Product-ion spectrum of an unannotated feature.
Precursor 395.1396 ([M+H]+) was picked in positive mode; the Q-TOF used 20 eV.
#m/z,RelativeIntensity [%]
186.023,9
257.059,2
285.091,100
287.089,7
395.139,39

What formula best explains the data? C17H22N4O5S. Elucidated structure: CCOc1ccc(S(=O)(=O)N2CC(OC)CC2c2nc(C3CC3)no2)cn1.
